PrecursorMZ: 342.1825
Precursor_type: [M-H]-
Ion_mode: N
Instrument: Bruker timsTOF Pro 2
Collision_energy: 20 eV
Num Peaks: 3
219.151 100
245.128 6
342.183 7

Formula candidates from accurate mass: C19H25N3O3 (+0.5 ppm), C12H25N9OS (-1.5 ppm), C11H29N5O5S (+2.4 ppm), C17H30NO4P (-4.3 ppm), C14H31F2N3S2 (-8.7 ppm); 38 CHNOPSFCl formulas within 10 ppm. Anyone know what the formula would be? C19H25N3O3. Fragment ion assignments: 245.128 C14H17N2O2-, 219.151 C13H19N2O-. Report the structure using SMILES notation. Cc1ccccc1C(C)(C)CNC(=O)CNC(=O)NCc1ccco1.
